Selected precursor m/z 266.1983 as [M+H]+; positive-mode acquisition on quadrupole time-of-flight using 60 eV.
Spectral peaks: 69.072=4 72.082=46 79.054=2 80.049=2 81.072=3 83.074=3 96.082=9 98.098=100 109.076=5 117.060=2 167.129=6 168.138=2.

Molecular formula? C13H23N5O. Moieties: amide; primary amine; piperidine. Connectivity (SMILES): CC(C)C(N)C(=O)N1CCCC(Cn2cncn2)C1.
